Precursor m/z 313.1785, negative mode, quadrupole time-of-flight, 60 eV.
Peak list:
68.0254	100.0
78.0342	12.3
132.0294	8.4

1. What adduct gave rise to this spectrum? [M-H]-
2. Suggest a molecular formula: C16H22N6O
3. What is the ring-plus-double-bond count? 9
4. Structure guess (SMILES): c1ncnn1C1CCCN(C(=O)NC(CC)c2ccncc2)C1
5. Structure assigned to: N-[1-(pyridin-4-yl)propyl]-3-(1H-1,2,4-triazol-1-yl)piperidine-1-carboxamide
